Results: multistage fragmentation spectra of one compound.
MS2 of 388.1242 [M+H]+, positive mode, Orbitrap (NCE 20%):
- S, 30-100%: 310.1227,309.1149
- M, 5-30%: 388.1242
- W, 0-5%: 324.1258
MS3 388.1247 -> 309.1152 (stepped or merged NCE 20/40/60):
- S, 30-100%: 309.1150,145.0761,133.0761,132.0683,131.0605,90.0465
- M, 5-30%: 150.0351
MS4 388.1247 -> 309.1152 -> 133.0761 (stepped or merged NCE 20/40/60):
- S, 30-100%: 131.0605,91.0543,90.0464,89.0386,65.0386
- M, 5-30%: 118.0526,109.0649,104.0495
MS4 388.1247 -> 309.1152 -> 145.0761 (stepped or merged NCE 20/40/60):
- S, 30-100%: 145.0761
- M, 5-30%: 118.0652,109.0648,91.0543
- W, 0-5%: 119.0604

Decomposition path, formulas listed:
C18H19FN5O2S+ -(CH5NOS)-> C17H14FN4O+
{"formula": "C18H18FN5O2S", "name": "Atuveciclib", "smiles": "COc1cc(F)ccc1-c1ncnc(Nc2cccc(CS(C)(=N)=O)c2)n1"}
